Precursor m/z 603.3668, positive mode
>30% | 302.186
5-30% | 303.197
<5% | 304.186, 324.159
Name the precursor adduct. [2M+H]+. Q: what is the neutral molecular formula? C17H23N3O2. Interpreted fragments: 302.186 C17H24N3O2+. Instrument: Bruker timsTOF Pro 2. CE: 20 eV. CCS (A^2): 233.9.
